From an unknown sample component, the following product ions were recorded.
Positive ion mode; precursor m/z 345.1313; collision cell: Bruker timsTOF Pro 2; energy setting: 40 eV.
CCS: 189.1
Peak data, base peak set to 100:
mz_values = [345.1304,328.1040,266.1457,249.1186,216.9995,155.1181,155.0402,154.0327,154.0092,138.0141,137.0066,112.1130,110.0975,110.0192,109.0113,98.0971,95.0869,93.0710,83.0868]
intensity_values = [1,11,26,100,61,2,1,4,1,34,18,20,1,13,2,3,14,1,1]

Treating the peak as [M+H]+ leaves a neutral of 345.1313 - 1.0073 = 344.1240 Da.
10 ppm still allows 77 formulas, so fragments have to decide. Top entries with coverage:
C13H24ClF2N2O2P +2.4 ppm, 89%
C13H18F2N6OS +2.7 ppm, 91%
C15H24N2O3S2 +3.5 ppm, 100%
C11H20F3N4O3P +4.4 ppm, 89%
The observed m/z 266.1457 matches C14H22N2OS+, which is contained in C15H24N2O3S2 and absent from C13H18F2N6OS.
Best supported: C15H24N2O3S2, mass error +3.5 ppm, RDBE 5.
Fragment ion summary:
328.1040 C15H22NO3S2+, loss of ammonia (H3N)
266.1457 C14H22N2OS+, loss of CH3O2S
249.1186 C14H19NOS+, loss of CH6NO2S
216.9995 C8H9O3S2+, loss of C7H16N2
138.0141 C7H6OS+, loss of C8H19N2O2S
137.0066 C7H5OS+, loss of C8H20N2O2S
112.1130 C7H14N+, loss of C8H11NO3S2
110.0192 C6H6S+, loss of C9H19N2O3S
95.0869 C7H11+, loss of C8H14N2O3S2
Here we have 1-{1-[4-(methanesulfonylmethyl)-5-methylthiophene-2-carbonyl]-3-methylpiperidin-2-yl}methanamine, C15H24N2O3S2, whose SMILES is Cc1sc(C(=O)N2CCCC(C)C2CN)cc1CS(C)(=O)=O.
